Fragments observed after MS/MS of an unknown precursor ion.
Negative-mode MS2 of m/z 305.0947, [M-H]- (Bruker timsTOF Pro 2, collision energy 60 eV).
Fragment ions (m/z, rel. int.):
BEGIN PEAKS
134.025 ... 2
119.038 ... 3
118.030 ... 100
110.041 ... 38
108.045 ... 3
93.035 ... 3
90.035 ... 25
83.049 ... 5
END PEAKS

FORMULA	C15H15FN2O4
SMILES	c1(C(C)C(=O)Nc2cc(C(=O)O)ccc2F)c(C)noc1C
